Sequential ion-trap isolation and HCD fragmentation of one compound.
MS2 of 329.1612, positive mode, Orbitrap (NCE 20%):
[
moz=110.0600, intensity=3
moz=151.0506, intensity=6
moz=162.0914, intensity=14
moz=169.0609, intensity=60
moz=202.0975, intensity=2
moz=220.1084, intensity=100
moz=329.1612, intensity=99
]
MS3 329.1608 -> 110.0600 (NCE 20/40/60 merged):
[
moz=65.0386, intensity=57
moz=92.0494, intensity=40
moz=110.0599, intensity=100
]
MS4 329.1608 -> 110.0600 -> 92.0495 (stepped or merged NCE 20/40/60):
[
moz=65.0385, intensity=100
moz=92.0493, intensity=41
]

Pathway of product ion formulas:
C17H21N4O3+ -(C11H13N3O2)-> C6H8NO+ -(H2O)-> C6H6N+
Question: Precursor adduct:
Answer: [M+H]+
Question: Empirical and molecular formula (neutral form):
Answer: C17H20N4O3
Question: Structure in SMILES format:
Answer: Cc1cccc(OC2CCN(C(=O)c3cc4n(n3)CCCO4)C2)n1
